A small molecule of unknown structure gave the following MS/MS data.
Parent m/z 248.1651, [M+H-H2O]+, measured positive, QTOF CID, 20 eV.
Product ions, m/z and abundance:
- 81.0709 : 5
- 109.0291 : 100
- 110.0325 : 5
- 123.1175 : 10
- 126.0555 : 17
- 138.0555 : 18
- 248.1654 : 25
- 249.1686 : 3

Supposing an [M+H-H2O]+ ion, M works out to 248.1651 + 17.0033 = 265.1684 Da.
8 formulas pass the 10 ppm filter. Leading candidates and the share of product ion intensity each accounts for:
C8H23N7OS -0.3 ppm, 0%
C12H24FNO4 -2.1 ppm, 6%
C15H23NO3 +2.2 ppm, 92%
C10H24ClN5O +5.5 ppm, 6%
C9H24N5O2P +6.1 ppm, 6%
On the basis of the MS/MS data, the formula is C15H23NO3 (+2.2 ppm; 5 rings and double bonds).
The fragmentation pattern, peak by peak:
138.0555 C7H8NO2+, loss of C8H14
126.0555 C6H8NO2+, loss of C9H14
123.1175 C9H15+, loss of C6H7NO2
109.0291 C6H5O2+, loss of C9H17N
81.0709 C6H9+, loss of C9H13NO2
Fragment-to-structure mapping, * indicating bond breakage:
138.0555 *CNC(=O)c1ccoc1C
126.0555 *NC(=O)c1ccoc1C
123.1175 *CC(*)(C)C1CCCCC1
109.0291 *C(=O)c1ccoc1C
Answer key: N-(2-cyclohexyl-2-hydroxypropyl)-2-methylfuran-3-carboxamide (C15H23NO3); SMILES Cc1occc1C(=O)NCC(C)(O)C1CCCCC1
